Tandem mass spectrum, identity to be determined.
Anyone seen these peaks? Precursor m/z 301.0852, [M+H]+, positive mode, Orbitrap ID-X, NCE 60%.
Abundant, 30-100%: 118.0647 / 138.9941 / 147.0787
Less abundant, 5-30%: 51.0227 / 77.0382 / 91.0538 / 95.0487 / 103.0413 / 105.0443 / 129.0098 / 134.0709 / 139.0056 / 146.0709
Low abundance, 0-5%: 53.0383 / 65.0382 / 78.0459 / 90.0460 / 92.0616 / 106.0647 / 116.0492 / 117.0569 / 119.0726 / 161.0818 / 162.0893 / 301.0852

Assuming [M+H]+, subtracting the adduct gives 301.0852 - 1.0073 = 300.0779 Da for the neutral.
Accurate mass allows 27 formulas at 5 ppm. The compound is C15H13ClN4O (+0.4 ppm, 11 rings plus double bonds).
What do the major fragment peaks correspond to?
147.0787 C8H9N3+, loss of C7H5ClNO
146.0709 C8H8N3+, loss of C7H6ClNO
138.9941 C7H4ClO+, loss of C8H10N4
118.0647 C8H8N+, loss of C7H6ClN3O
103.0413 C7H5N+, loss of C8H9ClN3O
91.0538 C7H7+, loss of C8H7ClN4O; benzyl/tropylium
77.0382 C6H5+, loss of C9H9ClN4O; phenyl
These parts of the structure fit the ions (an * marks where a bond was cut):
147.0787 *Cc1ccc2c(c1)nnn2C
146.0709 *Cc1ccc2c(c1)nnn2C
138.9941 *C(=O)c1cccc(Cl)c1
77.0382 *c1cccc(*)c1
So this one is 3-CHLORO-N-[(1-METHYL-1H-1,2,3-BENZOTRIAZOL-5-YL)METHYL]BENZAMIDE, C15H13ClN4O, with SMILES Cn1nnc2cc(CNC(=O)c3cccc(Cl)c3)ccc21.
